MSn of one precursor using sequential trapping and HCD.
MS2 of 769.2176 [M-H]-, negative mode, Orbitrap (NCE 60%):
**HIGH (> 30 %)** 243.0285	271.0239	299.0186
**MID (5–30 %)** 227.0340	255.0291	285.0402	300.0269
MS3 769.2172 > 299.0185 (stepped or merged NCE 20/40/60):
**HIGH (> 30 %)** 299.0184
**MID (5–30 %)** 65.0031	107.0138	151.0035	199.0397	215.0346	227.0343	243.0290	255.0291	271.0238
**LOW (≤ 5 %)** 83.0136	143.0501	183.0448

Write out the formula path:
C34H41O20- -(C19H34O13)-> C15H7O7-
Q: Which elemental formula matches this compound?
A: C34H42O20
Q: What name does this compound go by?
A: Typhaneoside
Q: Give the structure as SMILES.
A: COc1cc(-c2oc3cc(O)cc(O)c3c(=O)c2OC2OC(COC3OC(C)C(O)C(O)C3O)C(O)C(O)C2OC2OC(C)C(O)C(O)C2O)ccc1O
